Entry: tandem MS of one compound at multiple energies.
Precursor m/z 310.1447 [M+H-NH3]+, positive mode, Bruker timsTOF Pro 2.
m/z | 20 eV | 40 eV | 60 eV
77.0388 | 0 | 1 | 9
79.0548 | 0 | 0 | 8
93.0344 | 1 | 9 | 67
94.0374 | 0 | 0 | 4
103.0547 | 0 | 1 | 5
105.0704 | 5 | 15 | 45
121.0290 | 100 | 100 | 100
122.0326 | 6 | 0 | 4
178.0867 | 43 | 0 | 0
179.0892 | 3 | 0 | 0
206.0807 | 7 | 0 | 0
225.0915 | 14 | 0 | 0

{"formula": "C19H22N2O3", "smiles": "CC(Oc1ccc(C(=O)NC(C)(C)C(N)=O)cc1)c1ccccc1"}
